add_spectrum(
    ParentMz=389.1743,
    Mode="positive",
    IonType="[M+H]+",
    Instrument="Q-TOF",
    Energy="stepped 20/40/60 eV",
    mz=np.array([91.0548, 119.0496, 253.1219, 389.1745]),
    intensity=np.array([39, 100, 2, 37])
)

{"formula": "C20H25ClN4O2", "smiles": "Cc1ccc(C(=O)N2CCC(NC(=O)Cn3nc(C)c(Cl)c3C)CC2)cc1"}
